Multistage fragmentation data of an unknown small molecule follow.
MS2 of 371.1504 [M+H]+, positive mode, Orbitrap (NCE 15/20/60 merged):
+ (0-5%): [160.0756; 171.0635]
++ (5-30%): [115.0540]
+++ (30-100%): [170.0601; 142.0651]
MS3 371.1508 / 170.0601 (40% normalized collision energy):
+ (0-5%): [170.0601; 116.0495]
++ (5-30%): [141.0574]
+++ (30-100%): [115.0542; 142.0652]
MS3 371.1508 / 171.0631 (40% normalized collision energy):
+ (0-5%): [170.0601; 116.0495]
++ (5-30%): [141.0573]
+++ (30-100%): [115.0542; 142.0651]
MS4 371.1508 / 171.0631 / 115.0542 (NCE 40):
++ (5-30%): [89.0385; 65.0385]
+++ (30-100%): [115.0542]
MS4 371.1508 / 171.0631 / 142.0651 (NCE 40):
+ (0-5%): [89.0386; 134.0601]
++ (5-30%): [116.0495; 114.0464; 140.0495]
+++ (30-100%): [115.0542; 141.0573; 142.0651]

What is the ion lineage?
C22H19N4O2+, minus C11H11N3O gives C11H8NO+
MolecularFormula: C22H18N4O2
Can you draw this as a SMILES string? Cn1nc(-c2ccccc2NC(=O)c2ccc(-n3cccc3)cc2)ccc1=O
